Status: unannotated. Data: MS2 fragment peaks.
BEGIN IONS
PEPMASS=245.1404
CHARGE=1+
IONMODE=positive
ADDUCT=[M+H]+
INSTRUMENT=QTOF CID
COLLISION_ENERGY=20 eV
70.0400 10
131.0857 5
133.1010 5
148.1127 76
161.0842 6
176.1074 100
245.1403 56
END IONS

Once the [M+H]+ adduct is accounted for, M = 245.1404 - 1.0073 = 244.1331 Da.
Candidate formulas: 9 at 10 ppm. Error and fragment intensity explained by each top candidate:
C10H17FN4O2 -1.8 ppm, 98%
C13H16N4O +2.9 ppm, 100%
C11H21N2O2P -3.9 ppm, 43%
C8H16F4N4 +8.3 ppm, 43%
Tied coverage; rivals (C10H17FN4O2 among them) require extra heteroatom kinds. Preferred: C13H16N4O, +2.9 ppm, RDBE 8.
Fragment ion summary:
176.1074 C11H14NO+, loss of C2H3N3
148.1127 C10H14N+, loss of C3H3N3O
70.0400 C2H4N3+, loss of C11H13NO
Answer: C13H16N4O, Cc1cc(C)cc(NC(=O)C(C)n2cncn2)c1
